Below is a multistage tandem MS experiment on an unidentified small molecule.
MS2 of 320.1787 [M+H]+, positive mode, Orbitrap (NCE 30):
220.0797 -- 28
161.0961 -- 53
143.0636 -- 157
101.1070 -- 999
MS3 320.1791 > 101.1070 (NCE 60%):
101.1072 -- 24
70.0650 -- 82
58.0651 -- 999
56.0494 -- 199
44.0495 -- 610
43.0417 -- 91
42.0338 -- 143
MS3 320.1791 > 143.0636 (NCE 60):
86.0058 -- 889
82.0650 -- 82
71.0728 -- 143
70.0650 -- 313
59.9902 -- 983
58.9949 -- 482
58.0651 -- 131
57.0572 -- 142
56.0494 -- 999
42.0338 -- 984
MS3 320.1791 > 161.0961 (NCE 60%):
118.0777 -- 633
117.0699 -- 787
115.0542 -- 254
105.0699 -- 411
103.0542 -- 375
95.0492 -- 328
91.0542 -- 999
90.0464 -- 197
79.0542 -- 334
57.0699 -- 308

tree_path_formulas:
C17H26N3OS+ -(C12H13NOS)-> C5H13N2+
C17H26N3OS+ -(C11H15NO)-> C6H11N2S+
C17H26N3OS+ -(C6H13N3S)-> C11H13O+
Molecular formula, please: C17H25N3OS. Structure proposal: CN1CCN(C(=S)NC(=O)c2ccc(C(C)(C)C)cc2)CC1.
